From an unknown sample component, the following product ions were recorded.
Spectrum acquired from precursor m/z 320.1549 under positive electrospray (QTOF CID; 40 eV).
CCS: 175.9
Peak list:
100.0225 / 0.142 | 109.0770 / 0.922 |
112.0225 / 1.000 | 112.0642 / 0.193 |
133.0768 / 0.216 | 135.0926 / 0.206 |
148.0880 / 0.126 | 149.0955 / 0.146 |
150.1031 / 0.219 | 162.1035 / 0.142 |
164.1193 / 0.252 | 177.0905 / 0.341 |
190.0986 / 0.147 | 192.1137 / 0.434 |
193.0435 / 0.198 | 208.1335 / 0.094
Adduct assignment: [M+H]+. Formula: C15H21N5OS. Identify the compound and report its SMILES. Cc1csc(CNC2CC(=O)N(C)C2c2cnn(C)c2C)n1.
